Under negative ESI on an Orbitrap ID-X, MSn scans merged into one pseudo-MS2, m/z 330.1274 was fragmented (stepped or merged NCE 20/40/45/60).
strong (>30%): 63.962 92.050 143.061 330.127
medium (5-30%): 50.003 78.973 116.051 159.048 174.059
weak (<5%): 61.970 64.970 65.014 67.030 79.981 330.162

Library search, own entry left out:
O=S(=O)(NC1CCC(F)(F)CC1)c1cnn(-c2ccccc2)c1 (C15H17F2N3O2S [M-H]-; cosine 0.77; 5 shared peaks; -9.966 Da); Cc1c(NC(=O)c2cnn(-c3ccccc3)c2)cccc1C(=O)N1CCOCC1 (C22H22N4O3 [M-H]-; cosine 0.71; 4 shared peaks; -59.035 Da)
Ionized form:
[M-H]-
Formulas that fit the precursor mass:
C14H25ClF3NS (-0.5 ppm), C16H23ClFNO3 (-1.1 ppm), C17H21N3O2S (-2.3 ppm), C17H18F5N (-3.8 ppm); 28 CHNOPSFCl formulas within 5 ppm
Which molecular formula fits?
C17H21N3O2S
What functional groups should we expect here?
sulfonamide; benzene ring; imidazole
Structure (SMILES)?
C1C(CS(=O)(=O)NCc2ccccc2-n2ccnc2)CC12CC2
